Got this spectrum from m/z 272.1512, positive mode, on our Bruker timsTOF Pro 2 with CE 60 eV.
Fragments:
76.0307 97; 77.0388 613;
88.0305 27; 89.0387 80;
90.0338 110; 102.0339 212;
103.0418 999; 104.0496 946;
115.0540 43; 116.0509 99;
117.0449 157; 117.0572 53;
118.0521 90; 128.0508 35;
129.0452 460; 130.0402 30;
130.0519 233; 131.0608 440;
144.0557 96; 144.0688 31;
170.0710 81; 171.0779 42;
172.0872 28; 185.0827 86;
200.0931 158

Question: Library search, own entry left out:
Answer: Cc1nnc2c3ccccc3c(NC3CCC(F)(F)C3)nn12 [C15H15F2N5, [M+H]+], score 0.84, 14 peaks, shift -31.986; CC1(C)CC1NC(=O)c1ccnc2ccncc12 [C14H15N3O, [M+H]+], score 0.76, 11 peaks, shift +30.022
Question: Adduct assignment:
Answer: [M+H]+
Question: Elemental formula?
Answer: C14H17N5O
Question: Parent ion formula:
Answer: C14H18N5O+
Question: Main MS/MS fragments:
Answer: 200.0931 C10H10N5+, 185.0827 C10H9N4+, 77.0388 C6H5+
Question: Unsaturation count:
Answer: 9
Question: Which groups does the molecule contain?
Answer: alcohol; benzene ring
Question: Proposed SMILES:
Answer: Cc1nnc2c3ccccc3c(NC(C)CCO)nn12
